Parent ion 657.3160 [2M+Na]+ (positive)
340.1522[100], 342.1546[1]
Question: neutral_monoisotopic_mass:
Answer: 317.1627
Question: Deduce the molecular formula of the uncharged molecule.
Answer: C18H23NO4
Question: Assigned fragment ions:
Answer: 340.1522 C18H23NNaO4+
Question: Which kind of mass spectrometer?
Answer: Bruker timsTOF Pro 2
Question: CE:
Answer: 20 eV
Question: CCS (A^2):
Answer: 260.0
